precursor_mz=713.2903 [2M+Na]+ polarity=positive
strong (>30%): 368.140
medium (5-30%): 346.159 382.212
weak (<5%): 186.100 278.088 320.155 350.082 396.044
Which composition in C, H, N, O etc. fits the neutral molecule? C18H20FN3O3. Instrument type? Bruker timsTOF Pro 2. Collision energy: 20 eV. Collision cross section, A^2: 259.6.
